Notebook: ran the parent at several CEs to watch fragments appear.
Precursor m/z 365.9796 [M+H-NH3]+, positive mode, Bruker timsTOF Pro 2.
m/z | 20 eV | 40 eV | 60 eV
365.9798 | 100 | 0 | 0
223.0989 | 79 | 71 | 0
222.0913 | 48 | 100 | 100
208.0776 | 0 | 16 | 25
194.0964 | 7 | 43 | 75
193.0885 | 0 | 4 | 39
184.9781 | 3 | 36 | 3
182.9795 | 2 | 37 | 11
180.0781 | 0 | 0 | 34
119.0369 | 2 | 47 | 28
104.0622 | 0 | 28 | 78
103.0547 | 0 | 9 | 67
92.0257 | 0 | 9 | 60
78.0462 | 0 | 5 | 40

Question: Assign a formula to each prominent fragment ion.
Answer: 182.9795 C8H8Br+; 119.0369 C7H5NO+; 104.0622 C8H8+; 103.0547 C8H7+; 78.0462 C6H6+
Question: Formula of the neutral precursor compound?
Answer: C15H15BrN2O3S
Question: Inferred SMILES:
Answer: c1(C)cc(Br)c(C)cc1S(=O)(=O)Nc1ccccc1C(N)=O
